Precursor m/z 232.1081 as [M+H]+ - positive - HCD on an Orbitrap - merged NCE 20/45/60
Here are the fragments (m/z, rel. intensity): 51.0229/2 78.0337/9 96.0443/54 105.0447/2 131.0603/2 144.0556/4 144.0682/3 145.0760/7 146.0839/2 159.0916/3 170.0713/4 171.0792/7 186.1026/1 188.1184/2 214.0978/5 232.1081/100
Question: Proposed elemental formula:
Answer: C12H13N3O2
Question: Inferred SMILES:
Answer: CC(C)c1cc(C(=O)O)nn1-c1ccccn1
